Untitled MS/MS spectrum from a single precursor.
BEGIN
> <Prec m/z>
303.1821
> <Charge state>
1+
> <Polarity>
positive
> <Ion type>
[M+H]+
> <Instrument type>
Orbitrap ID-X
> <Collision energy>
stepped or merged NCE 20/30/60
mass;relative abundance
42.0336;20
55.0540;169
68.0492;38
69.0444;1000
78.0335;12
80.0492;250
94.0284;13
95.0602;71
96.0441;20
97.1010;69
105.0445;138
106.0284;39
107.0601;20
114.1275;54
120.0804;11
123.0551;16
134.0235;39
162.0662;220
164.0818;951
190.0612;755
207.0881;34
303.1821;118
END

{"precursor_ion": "C16H23N4O2+", "fragments": "190.0612 C9H8N3O2+, 164.0818 C8H10N3O+, 162.0662 C8H8N3O+, 80.0492 C5H6N+, 69.0444 C3H5N2+", "formula": "C16H22N4O2", "smiles": "Cc1nc(Cn2cccc2C(=O)NC2CCCCCC2)no1"}
